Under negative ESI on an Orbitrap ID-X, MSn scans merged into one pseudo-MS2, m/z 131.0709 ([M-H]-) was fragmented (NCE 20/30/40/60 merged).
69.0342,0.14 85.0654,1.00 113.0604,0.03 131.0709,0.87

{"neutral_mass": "132.0786", "candidate_formulas": "C6H12O3 (-3.5 ppm)", "formula": "C6H12O3", "fragments": "113.0604 C6H9O2-, 85.0654 C5H9O-, 69.0342 C4H5O-", "neutral_losses": "H2O (water) to 113.0604; CH2O2 (formic acid (or H2O + CO)) to 85.0654", "class": "Lipids and lipid-like molecules > Fatty Acyls > Fatty acids and conjugates", "name": "(R)-2-Hydroxy-4-methylpentanoic acid", "smiles": "CC(C)CC(O)C(=O)O"}
